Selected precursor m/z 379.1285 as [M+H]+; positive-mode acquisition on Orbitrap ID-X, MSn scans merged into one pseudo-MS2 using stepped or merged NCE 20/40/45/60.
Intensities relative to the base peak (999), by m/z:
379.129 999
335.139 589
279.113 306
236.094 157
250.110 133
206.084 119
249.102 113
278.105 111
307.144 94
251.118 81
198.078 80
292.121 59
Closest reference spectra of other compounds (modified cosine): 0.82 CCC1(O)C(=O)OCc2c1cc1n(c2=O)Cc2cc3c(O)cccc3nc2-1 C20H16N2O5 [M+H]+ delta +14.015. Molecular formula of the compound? C21H18N2O5. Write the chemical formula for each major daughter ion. 335.139 C20H19N2O3+, 279.113 C17H15N2O2+, 250.110 C16H14N2O+, 236.094 C15H12N2O+, 206.084 C14H10N2+. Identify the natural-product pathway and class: Alkaloids; Tryptophan alkaloids. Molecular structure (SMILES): CCC1(O)C(=O)OCc2c1cc1n(c2=O)Cc2cc3cc(OC)ccc3nc2-1. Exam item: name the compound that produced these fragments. 10-Methoxycamptothecin. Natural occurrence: Nicotiana tabacum, Camptotheca acuminata.
